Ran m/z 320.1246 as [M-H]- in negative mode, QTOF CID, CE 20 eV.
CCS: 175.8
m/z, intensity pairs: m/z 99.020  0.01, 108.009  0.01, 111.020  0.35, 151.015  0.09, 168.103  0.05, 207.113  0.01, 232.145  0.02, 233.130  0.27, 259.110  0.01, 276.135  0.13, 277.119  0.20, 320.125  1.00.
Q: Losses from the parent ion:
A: CO2 (carbon dioxide) to 276.135
Q: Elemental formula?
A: C15H19N3O5
Q: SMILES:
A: O=C(O)C1CC2CCCCC2N1C(=O)Cn1ccc(=O)[nH]c1=O
